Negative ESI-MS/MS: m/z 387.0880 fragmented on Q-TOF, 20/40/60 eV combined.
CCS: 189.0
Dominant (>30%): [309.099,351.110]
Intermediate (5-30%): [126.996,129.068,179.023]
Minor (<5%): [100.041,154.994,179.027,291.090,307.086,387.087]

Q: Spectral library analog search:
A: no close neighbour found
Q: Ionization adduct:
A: [M+Cl]-
Q: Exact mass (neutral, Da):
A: 352.1190
Q: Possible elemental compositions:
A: C19H12N8 (+0.3 ppm), C17H21ClN2O4 (-1.1 ppm), C16H13FN8O (-2.9 ppm), C10H20N6O6S (+6.0 ppm); 90 CHNOPSFCl formulas within 10 ppm
Q: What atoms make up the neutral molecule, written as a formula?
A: C17H21ClN2O4
Q: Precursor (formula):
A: C17H21Cl2N2O4-
Q: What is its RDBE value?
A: 8
Q: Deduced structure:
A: CC(=O)N1CC(O)CC1C(=O)NC1CCCOc2c(Cl)cccc21
Q: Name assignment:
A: (2R,4R)-1-acetyl-N-(9-chloro-2,3,4,5-tetrahydro-1-benzoxepin-5-yl)-4-hydroxypyrrolidine-2-carboxamide
